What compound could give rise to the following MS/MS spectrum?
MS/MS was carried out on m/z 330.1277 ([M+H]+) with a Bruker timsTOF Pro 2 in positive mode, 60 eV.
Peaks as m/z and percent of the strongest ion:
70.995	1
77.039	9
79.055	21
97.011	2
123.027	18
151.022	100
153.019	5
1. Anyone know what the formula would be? C17H19N3O2S
2. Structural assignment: O=C(c1cc2c(s1)CCC2)N1CCCC1c1noc(C2CC2)n1
